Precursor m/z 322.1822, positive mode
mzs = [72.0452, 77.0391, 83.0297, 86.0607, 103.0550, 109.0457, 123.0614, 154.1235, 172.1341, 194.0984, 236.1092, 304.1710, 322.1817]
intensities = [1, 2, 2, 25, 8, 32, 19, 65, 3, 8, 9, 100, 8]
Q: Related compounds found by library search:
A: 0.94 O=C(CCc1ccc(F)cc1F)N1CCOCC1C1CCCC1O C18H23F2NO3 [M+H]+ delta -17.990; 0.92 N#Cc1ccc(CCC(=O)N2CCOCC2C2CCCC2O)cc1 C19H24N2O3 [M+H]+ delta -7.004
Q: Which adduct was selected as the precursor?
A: [M+H]+
Q: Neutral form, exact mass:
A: 321.1740
Q: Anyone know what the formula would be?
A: C18H24FNO3
Q: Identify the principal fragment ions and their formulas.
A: 304.1710 C18H23FNO2+, 154.1235 C9H16NO+, 123.0614 C8H8F+, 109.0457 C7H6F+, 86.0607 C4H8NO+
Q: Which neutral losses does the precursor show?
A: H2O (water) to 304.1710
Q: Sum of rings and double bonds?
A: 7
Q: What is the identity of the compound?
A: 3-(4-fluorophenyl)-1-[3-(2-hydroxycyclopentyl)morpholin-4-yl]propan-1-one
Q: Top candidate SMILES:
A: O=C(CCc1ccc(F)cc1)N1CCOCC1C1CCCC1O
Q: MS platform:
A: Bruker timsTOF Pro 2
Q: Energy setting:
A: 20/40/60 eV combined
Q: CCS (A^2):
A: 169.9
